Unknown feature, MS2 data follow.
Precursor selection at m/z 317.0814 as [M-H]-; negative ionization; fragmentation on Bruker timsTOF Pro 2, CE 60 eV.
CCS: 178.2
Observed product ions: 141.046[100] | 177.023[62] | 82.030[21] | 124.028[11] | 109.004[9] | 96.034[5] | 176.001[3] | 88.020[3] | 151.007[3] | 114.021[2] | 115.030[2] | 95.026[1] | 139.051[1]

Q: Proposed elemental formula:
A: C15H15ClN4O2
Q: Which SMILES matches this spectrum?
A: c1(C)nc(C(=O)N(C)C(C)c2nc3cc(Cl)ccc3[nH]2)co1
